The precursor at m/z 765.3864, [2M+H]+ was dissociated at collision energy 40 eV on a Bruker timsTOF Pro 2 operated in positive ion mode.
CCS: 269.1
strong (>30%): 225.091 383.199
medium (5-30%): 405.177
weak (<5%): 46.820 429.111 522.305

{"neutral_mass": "382.1893", "formula": "C22H26N2O4", "name": "rac-2-[(3R,4S)-4-hydroxy-1-{4-methoxy-2'-methyl-[1,1'-biphenyl]-2-carbonyl}pyrrolidin-3-yl]-N-methylacetamide", "smiles": "CNC(=O)CC1CN(C(=O)c2cc(OC)ccc2-c2ccccc2C)CC1O"}
